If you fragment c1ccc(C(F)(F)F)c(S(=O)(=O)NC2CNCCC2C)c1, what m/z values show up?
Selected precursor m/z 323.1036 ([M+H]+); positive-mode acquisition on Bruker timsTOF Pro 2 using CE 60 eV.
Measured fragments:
DOMINANT: 69.0701 [C5H9+],98.0967 [C6H12N+]
INTERMEDIATE: 68.0497 [C4H6N+],70.0656 [C4H8N+],79.0543 [C6H7+],81.0701 [C6H9+],83.0732 [C5H9N+],145.0264 [C7H4F3+]
CCS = 164.1
